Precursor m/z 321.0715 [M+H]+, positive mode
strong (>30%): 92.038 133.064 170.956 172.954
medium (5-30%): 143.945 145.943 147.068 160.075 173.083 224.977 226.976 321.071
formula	C14H17BrN4
rdbe	8
smiles	Brc1ccc2nnc(N3CCC(C4CC4)CC3)n2c1
instrument	Bruker timsTOF Pro 2
collision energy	40 eV
ccs	168.8
